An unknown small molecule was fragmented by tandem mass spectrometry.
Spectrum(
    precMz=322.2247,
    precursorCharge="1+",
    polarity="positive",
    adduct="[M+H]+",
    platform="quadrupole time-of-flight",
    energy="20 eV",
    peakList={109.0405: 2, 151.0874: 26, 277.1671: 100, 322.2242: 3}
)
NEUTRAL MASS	321.2165
NEUTRAL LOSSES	C2H7N (dimethylamine or ethylamine) to 277.1671
FORMULA	C16H27N5O2
RDBE	6
GROUPS	amide; urea; piperidine; pyrazole
SMILES	Cc1c(C(=O)N2CCCC(NC(=O)N(C)C)C2)cnn1C(C)C
NAME	3,3-dimethyl-1-{1-[5-methyl-1-(propan-2-yl)-1H-pyrazole-4-carbonyl]piperidin-3-yl}urea
